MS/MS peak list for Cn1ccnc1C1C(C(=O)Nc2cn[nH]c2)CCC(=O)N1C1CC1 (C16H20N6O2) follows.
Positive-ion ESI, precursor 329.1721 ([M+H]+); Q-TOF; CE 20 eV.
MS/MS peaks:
MZ=83.0609|INT=0.10;MZ=150.1026|INT=0.11;MZ=163.0871|INT=0.18;MZ=189.0654|INT=0.12;MZ=220.1456|INT=0.38;MZ=246.1242|INT=0.81;MZ=272.1148|INT=0.87;MZ=329.1720|INT=1.00
CCS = 180.8
